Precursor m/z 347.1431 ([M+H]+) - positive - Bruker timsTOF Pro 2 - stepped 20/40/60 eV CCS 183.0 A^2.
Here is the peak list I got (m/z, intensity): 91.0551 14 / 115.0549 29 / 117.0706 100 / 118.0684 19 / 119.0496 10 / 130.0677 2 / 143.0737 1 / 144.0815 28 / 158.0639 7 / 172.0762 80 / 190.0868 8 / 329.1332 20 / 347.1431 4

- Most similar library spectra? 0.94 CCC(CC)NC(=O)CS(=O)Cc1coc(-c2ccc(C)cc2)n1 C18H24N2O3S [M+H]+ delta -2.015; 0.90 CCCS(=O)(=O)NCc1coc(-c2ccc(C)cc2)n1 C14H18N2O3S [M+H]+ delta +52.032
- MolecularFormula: C18H22N2O3S
- SMILES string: Cc1ccc(-c2nc(CS(=O)CC(=O)NC3CCCC3)co2)cc1
